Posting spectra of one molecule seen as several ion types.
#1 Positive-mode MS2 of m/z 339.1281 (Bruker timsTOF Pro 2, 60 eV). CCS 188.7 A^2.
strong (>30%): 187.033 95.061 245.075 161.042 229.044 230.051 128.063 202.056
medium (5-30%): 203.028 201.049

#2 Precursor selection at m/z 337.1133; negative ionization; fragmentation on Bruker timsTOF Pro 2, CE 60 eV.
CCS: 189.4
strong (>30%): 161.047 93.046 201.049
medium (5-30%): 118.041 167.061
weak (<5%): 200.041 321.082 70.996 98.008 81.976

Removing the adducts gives 338.1208 from 339.1281 as [M+H]+, 338.1206 from 337.1133 as [M-H]-.
Q: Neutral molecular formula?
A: C18H18N4OS
Q: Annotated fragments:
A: from the [M-H]- precursor, 321.082 C17H13N4OS-; 201.049 C11H9N2S-; 200.041 C11H8N2S-; 118.041 C6H4N3-; 93.046 C5H5N2-
Q: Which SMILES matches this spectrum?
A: O=C(Nc1nc(-c2ccccc2)c(C(C)C)s1)c1ccnnc1C
